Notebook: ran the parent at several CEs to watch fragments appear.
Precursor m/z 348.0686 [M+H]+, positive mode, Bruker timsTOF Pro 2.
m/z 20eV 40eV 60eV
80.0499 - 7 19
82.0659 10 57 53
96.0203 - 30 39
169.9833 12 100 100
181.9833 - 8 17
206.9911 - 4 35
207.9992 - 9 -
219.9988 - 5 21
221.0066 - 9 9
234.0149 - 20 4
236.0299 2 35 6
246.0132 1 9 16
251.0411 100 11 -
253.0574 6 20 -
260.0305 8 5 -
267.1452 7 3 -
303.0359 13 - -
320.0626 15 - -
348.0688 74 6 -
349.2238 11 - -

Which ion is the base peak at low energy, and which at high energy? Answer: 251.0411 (C12H12ClN2S+) and 169.9833 (C7H5ClNS+), respectively.
{"fragments": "253.0574 C12H14ClN2S+; 251.0411 C12H12ClN2S+; 236.0299 C12H11ClNS+; 234.0149 C12H9ClNS+; 219.9988 C11H7ClNS+; 181.9833 C8H5ClNS+; 169.9833 C7H5ClNS+; 82.0659 C5H8N+", "formula": "C15H14ClN5OS", "smiles": "c1[nH]nnc1C(=O)N1CCC(c2nc3cc(Cl)ccc3s2)CC1"}
